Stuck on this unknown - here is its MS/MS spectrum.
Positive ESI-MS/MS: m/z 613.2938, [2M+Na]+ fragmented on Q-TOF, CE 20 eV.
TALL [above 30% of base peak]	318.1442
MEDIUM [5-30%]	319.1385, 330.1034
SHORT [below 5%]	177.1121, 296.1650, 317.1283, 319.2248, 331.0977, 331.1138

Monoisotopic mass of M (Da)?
295.1532
Elemental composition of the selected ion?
C28H42N6NaO8+
MolecularFormula:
C14H21N3O4
DBE:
6
Contained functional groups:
carboxylic acid, amide, methoxy, pyrrolidine, pyrazole
Proper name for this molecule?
2-(methoxymethyl)-1-(1-propyl-1H-pyrazole-4-carbonyl)pyrrolidine-2-carboxylic acid
Structure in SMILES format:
CCCn1cc(C(=O)N2CCCC2(COC)C(=O)O)cn1
